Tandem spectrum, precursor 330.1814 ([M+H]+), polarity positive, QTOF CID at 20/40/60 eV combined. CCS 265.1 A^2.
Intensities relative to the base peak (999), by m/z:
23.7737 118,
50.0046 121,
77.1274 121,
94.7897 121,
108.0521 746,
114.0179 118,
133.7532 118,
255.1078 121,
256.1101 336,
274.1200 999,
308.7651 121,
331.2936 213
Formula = C18H23N3O3
Smiles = Cc1cc(C(=O)NCc2cccc(C(=O)OC(C)(C)C)c2)n(C)n1
